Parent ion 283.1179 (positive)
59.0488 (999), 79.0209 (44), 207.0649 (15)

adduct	[M+H]+
candidate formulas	C10H14F4N4O (+0.9 ppm), C14H18O6 (+1.0 ppm), C12H20F2O3S (+1.8 ppm), C15H14N4O2 (-3.7 ppm), C8H19N4O5P (+4.7 ppm); 15 CHNOPSFCl formulas within 5 ppm
formula	C14H18O6
class	Benzene and substituted derivatives
smiles	O=C(OCCOC)c1ccccc1C(=O)OCCOC
name	BIS(2-METHOXYETHYL) PHTHALATE
instrument	Orbitrap ID-X
collision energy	20% (normalized)
